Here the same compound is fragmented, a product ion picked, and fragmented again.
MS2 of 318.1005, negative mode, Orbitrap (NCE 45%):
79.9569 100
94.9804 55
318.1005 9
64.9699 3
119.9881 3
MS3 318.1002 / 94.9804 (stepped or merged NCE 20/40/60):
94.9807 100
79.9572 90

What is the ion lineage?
C13H20NO6S-, minus C12H17NO3 gives CH3O3S-
- Adduct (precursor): [M-H]-
- Formula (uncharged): C13H21NO6S
- Classification: Methoxybenzenes
- Give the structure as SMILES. CCN(CC(O)CS(=O)(=O)O)c1cc(OC)cc(OC)c1
- Name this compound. DAOS
